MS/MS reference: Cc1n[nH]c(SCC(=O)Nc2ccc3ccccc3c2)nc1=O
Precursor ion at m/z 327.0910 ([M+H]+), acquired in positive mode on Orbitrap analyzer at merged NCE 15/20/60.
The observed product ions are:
42.034, int 10.8 "C2H4N+" | 69.044, int 44.3 | 99.001, int 5.8
128.027, int 3.7 "C4H6N3S+" | 129.069, int 4.1 "C10H9+" | 141.070, int 2.2
144.081, int 27.2 "C10H10N+" | 156.022, int 6.1 "C5H6N3OS+" | 156.080, int 2.6
184.017, int 100.0 "C6H6N3O2S+" | 327.091, int 2.1 "C16H15N4O2S+"
